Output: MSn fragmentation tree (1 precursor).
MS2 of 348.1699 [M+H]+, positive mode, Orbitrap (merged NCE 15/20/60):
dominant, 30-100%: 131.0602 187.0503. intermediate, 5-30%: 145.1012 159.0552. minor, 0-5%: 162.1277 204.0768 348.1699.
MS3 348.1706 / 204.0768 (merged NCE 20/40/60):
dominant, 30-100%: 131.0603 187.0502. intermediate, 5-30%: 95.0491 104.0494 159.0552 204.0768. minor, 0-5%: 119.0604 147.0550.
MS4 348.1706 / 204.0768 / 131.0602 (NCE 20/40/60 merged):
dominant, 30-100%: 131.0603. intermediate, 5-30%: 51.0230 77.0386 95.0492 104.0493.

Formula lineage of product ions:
C21H22N3O2+, minus C11H12 gives C10H10N3O2+, minus C2H3NO2 gives C8H7N2+
{"formula": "C21H21N3O2", "smiles": "c12ccccc1n(CC(=O)N1CC(C)(C)C1c1ccccc1)c(=O)cn2"}
